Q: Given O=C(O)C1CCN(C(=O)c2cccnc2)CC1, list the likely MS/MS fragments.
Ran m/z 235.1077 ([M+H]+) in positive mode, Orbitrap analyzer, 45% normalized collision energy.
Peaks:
tall: 108.0440 [C6H6NO+]
medium: 80.0491 [C5H6N+] 82.0647 [C5H8N+] 128.0702 [C6H10NO2+]
short: 106.0284 [C6H4NO+] 235.1073 [C12H15N2O3+]
